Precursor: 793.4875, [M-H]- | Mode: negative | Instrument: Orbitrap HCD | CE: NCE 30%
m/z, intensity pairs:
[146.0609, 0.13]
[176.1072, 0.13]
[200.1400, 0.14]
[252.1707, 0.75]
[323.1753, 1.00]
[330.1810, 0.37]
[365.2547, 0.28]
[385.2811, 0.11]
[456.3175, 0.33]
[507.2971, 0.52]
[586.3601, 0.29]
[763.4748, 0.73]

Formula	C43H66N6O8
Smiles	CCN(CC)CCCCC(NC(=O)C(CC(C)C)NC(=O)C(C)NC(=O)C(Cc1ccccc1)NC(=O)c1ccc(C(C)(C)C)cc1)C(=O)NC(CO)C(=O)OC
